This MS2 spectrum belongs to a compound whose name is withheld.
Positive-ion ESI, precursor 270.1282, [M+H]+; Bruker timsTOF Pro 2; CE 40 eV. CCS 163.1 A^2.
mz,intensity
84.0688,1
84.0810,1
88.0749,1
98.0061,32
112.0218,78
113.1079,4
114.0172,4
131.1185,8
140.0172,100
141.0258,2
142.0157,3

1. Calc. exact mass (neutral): 269.1198
2. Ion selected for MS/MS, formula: C12H20N3O2S+
3. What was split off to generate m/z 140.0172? C6H14N2O
4. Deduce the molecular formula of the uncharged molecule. C12H19N3O2S
5. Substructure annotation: amide, alcohol, tertiary amine, piperazine, thiazole
6. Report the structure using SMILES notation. O=C(CCc1nccs1)N1CCN(CCO)CC1
